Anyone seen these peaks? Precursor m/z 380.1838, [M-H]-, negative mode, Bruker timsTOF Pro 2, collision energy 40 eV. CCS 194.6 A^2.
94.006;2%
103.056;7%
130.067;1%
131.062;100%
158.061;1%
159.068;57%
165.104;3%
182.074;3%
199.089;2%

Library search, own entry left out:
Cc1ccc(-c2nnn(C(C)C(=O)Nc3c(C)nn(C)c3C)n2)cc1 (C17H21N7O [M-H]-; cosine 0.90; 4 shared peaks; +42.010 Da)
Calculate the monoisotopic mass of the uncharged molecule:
381.1913
Elemental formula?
C19H23N7O2
What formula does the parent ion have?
C19H22N7O2-
Functional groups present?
amide; benzene ring
Which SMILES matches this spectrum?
Cc1ccc(-c2nnn(Cc3nc(CC(=O)NC4CCCCC4)no3)n2)cc1
